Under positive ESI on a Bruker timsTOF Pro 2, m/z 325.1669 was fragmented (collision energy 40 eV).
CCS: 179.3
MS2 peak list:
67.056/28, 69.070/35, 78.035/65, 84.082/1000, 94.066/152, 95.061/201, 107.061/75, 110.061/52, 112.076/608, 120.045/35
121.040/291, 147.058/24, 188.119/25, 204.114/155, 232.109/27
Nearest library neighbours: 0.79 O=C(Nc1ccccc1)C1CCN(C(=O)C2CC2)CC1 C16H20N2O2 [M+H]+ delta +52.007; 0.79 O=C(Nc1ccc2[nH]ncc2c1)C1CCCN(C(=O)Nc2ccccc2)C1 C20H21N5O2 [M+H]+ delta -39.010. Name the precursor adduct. [M+H]+. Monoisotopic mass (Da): 324.1586. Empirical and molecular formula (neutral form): C18H20N4O2. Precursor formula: C18H21N4O2+. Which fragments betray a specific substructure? 84.082 = tetrahydropyridinium (piperidine type). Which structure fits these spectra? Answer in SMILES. O=C(Nc1cccnc1)C1CCCN(C(=O)Nc2ccccc2)C1.
